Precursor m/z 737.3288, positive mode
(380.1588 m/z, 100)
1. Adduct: [2M+Na]+
2. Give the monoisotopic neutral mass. 357.1689
3. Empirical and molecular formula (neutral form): C19H23N3O4
4. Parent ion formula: C38H46N6NaO8+
5. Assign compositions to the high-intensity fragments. 380.1588 C19H23N3NaO4+
6. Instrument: Bruker timsTOF Pro 2
7. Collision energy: 20/40/60 eV combined
8. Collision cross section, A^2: 261.3
